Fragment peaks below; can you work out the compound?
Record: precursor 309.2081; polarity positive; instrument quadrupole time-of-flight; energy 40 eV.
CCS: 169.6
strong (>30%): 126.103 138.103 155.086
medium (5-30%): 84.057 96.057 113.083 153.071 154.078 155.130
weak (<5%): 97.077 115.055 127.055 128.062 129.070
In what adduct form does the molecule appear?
[M+H]+
State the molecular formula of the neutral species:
C19H24N4
Please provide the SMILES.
CCCn1c(C)nnc1CNC(C)c1ccc2ccccc2c1
